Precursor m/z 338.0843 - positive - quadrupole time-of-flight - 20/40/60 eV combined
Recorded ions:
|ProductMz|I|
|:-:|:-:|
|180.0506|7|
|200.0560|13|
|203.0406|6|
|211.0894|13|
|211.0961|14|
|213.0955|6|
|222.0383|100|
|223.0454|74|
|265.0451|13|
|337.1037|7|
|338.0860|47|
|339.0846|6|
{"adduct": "[M+Na]+", "candidate_formulas": "C12H12F3N5O2 (+2.4 ppm), C13H21Cl2F2NO (-5.5 ppm), C8H19FN5O3PS (+6.5 ppm); 45 CHNOPSFCl formulas within 10 ppm", "formula": "C12H12F3N5O2", "fragments": "222.0383 C9H5N5NaO+", "smiles": "CCONC(=O)Nc1cn(-c2ccccc2C(F)(F)F)nn1", "name": "3-ethoxy-1-{1-[2-(trifluoromethyl)phenyl]-1H-1,2,3-triazol-4-yl}urea"}
